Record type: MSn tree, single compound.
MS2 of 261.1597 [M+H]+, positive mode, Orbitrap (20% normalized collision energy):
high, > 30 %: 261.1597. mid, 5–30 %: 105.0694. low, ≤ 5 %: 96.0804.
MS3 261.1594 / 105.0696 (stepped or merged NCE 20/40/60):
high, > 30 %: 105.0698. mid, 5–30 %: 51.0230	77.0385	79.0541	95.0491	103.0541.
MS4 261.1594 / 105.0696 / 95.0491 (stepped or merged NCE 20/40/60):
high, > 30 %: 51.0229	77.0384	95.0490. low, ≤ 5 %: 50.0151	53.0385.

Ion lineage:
C15H21N2O2+, minus C7H12N2O2 gives C8H9+
Proposed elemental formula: C15H20N2O2. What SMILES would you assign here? O=C1NCC2(CCN(CCc3ccccc3)CC2)O1. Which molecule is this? fenspiride.
